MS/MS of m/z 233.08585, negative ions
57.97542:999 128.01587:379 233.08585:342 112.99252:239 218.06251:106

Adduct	[M-H]-
Neutral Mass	234.0939
Formula	C11H14N4S
Fragments	218.06251 C10H10N4S-; 128.01587 C3H4N4S-; 112.99252 C2HN4S-
Smiles	CSc1n[nH]c(NCc2cccc(C)c2)n1
Instrument	Orbitrap ID-X, MSn scans merged into one pseudo-MS2
Collision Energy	stepped or merged NCE 20/30/40/60
